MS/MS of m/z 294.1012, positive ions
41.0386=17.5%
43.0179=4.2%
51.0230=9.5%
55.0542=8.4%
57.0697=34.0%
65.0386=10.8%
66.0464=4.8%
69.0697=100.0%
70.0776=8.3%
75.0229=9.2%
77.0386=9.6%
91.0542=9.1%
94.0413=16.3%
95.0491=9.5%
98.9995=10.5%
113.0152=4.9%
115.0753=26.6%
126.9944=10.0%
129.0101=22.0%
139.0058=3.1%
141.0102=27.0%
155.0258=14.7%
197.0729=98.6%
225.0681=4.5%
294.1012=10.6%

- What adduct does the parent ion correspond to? [M+H]+
- Neutral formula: C14H16ClN3O2
- Precursor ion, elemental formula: C14H17ClN3O2+
- Anything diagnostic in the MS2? 77.0386 = phenyl, 57.0697 = butyl cation
- Please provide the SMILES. CC(C)(C)C(=O)C(Oc1ccc(Cl)cc1)n1cncn1
- Identified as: triadimefon
- Which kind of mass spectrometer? Orbitrap ID-X, MSn scans merged into one pseudo-MS2
- Which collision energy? merged NCE 20/30/40/60
